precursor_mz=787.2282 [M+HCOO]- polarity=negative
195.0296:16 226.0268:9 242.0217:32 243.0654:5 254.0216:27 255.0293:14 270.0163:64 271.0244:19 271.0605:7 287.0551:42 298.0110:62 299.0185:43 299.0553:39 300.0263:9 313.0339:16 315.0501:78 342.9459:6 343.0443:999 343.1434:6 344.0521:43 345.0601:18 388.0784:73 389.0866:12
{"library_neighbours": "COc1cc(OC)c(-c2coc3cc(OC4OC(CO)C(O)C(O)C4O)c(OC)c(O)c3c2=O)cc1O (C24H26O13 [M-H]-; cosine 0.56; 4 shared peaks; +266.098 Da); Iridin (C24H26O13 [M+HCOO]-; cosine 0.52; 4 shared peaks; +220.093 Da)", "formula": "C33H42O19", "name": "Troxerutin", "smiles": "CC1OC(OCC2OC(Oc3c(-c4ccc(OCCO)c(OCCO)c4)oc4cc(OCCO)cc(O)c4c3=O)C(O)C(O)C2O)C(O)C(O)C1O", "instrument": "Orbitrap ID-X", "collision_energy": "NCE 60"}
